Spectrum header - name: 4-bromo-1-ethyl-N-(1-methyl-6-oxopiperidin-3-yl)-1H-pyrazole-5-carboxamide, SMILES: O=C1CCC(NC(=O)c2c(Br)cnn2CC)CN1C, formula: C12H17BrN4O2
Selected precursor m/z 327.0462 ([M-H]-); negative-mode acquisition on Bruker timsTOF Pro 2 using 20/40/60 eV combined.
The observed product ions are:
#mass	rel_int	Ion
78.919	47.1	Br-
116.922	8.1
117.930	2.4
144.941	100.0	C3H2BrN2-
145.961	23.4
153.067	2.5	C7H9N2O2-
172.972	87.8	C5H6BrN2-
327.047	34.1	C12H16BrN4O2-
